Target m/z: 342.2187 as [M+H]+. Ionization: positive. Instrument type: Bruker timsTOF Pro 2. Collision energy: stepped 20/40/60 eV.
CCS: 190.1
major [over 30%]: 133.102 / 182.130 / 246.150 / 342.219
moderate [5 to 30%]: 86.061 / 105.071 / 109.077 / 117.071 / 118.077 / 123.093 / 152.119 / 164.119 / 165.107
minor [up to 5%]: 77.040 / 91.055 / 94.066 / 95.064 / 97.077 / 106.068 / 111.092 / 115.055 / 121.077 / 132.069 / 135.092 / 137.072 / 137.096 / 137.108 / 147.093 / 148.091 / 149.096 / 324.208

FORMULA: C20H27N3O2
SMILES: Cc1nn(C)cc1C1OCCC1NC(=O)Cc1cccc(C(C)C)c1
